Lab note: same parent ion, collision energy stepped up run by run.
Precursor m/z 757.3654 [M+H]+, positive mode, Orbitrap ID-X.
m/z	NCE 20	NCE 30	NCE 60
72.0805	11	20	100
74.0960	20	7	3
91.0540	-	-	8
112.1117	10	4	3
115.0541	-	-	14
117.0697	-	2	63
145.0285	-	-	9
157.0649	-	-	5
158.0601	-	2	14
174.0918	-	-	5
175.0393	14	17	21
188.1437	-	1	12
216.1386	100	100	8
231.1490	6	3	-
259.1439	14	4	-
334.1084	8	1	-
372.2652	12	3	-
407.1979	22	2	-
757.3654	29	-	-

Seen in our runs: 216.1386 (C14H18NO+) tops the low-energy scan, 72.0805 (C4H10N+) tops the high-energy scan.
{"formula": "C42H52N4O7S", "class": "Organic acids and derivatives > Peptidomimetics > Hybrid peptides", "smiles": "COc1ccc2cc(S(=O)(=O)NC(CC(=O)NC(Cc3ccc(CN4C(C)CCCC4C)cc3)C(=O)N(C)C(C)C)c3ccc4c(c3)OCO4)ccc2c1"}
